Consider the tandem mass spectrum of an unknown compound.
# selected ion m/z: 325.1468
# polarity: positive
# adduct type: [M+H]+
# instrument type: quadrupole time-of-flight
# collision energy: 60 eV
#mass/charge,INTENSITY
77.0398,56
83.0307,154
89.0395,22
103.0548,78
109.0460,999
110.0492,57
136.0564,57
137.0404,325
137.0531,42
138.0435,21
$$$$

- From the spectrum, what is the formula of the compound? C18H17FN4O
- Write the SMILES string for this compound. Cc1ccc(C(=O)NC(Cn2cncn2)c2ccccc2)cc1F
